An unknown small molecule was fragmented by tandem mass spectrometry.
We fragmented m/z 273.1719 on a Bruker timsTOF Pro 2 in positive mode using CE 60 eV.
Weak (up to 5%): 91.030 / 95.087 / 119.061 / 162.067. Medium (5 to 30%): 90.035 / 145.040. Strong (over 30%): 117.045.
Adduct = [M+H]+
Formula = C15H20N4O
Smiles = CC1CCCN(C(=O)c2ccc3nccn3c2)C1CN
Name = 1-(1-{imidazo[1,2-a]pyridine-6-carbonyl}-3-methylpiperidin-2-yl)methanamine
